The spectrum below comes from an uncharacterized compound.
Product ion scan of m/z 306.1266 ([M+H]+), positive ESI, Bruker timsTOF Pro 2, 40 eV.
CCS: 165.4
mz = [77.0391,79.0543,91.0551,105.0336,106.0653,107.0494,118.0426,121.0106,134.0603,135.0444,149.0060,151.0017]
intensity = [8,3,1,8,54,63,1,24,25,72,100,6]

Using [M+H]+, the arithmetic 306.1266 - 1.0073 gives 305.1193 Da for M.
Of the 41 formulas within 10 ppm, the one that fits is C15H19N3O2S (-1.6 ppm, RDBE 8).
Formulas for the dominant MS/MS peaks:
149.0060 C8H5OS+, loss of C7H15N3O
134.0603 C8H8NO+, loss of C7H12N2OS
121.0106 C7H5S+, loss of C8H15N3O2
107.0494 C7H7O+, loss of C8H13N3OS
106.0653 C7H8N+, loss of C8H12N2O2S
Putative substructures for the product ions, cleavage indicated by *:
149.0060 *SCc1ccc(C(*)=O)cc1
134.0603 *Cc1ccc(C(N)=O)cc1
121.0106 *SCc1ccc(*)cc1
107.0494 *C(=O)c1ccc(*)cc1
Conclusion: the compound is CC(C)(C)c1noc(CSCc2ccc(C(N)=O)cc2)n1, formula C15H19N3O2S.
